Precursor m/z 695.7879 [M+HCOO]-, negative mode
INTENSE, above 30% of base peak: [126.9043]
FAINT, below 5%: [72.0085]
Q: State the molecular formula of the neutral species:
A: C15H12I3NO4
Q: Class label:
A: Amino acids, peptides, and analogues
Q: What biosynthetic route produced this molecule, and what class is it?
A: Amino acids and Peptides / Small peptides
Q: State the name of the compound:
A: liothyronine
Q: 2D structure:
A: NC(Cc1cc(I)c(Oc2ccc(O)c(I)c2)c(I)c1)C(=O)O
Q: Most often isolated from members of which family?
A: Hominidae
Q: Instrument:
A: Orbitrap ID-X
Q: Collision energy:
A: 60% (normalized)
